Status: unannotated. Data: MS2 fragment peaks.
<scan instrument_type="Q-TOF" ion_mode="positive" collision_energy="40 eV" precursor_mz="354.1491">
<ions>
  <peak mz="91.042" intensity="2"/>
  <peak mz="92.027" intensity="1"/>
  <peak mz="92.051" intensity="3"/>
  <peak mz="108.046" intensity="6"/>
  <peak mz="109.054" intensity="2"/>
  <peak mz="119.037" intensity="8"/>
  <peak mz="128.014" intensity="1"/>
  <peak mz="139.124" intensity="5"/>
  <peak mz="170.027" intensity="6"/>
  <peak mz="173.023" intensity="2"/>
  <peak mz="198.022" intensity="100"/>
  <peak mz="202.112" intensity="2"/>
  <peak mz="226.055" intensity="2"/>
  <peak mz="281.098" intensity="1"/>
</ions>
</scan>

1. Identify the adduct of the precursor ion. [M+H]+
2. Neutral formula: C16H23N3O4S
3. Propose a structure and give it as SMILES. CCNC(=O)C1CCCN(C(=O)c2cccc(NS(C)(=O)=O)c2)C1
